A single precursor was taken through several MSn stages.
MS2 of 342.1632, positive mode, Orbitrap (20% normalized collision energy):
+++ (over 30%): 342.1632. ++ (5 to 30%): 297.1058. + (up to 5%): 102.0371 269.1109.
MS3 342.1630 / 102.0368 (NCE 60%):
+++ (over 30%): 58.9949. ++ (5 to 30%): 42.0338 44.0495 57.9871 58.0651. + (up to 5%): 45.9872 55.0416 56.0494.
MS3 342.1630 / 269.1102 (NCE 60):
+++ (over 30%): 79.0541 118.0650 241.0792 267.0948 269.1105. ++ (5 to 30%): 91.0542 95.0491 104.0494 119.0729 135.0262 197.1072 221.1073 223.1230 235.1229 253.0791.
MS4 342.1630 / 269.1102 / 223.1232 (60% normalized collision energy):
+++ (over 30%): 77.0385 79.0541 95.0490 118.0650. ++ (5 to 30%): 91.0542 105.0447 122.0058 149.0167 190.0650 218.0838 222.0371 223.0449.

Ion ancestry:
C19H24N3OS+, minus C15H16N2O gives C4H8NS+
C19H24N3OS+, minus C3H7NO gives C16H17N2S+, minus CH2S gives C15H15N2+
Q: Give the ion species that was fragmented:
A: [M+H]+
Q: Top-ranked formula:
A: C19H23N3OS
Q: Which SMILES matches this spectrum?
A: Cc1cccc(-c2nc3c(c(SCC(=O)N(C)C)n2)CCCC3)c1
